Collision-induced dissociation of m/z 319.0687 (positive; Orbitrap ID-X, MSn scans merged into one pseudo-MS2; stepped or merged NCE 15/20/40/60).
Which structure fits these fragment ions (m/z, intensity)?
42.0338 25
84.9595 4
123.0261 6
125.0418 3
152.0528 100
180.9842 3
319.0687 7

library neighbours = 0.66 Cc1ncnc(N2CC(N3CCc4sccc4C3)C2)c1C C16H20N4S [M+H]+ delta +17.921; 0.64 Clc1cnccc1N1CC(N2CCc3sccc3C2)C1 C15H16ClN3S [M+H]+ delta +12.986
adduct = [M+H]+
neutral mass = 318.0609
formula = C14H14N4OS2
smiles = Cc1cc(=O)n2nc(CN3CCc4sccc4C3)sc2n1
